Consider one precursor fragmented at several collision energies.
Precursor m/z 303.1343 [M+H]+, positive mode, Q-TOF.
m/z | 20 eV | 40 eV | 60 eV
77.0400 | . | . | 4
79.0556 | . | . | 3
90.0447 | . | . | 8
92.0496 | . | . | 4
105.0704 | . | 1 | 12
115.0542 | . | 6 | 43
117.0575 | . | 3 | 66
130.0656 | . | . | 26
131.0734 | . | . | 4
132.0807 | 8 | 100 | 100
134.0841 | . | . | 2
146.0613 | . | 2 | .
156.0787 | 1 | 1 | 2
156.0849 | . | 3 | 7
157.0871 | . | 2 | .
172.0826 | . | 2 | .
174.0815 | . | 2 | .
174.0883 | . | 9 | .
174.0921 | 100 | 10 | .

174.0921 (C11H12NO+) dominates at low energy and 132.0807 (C9H10N+) at high energy.
Elemental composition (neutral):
C16H18N2O4
What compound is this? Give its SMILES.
O=C(O)C1(C(=O)NC2CCN(C(C)=O)c3ccccc32)CC1
